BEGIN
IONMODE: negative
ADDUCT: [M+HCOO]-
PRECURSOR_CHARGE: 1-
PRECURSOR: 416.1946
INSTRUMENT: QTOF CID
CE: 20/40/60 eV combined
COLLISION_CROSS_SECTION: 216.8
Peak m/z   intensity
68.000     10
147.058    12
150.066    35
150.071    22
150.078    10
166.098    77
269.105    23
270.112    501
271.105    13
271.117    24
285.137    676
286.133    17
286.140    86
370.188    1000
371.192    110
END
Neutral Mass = 371.1957
Formula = C19H25N5O3
Groups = amide; urea; benzene ring; piperidine
Smiles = CC(C)NC(=O)Nc1ccc(C(=O)N2CCC(c3nc(C)no3)CC2)cc1
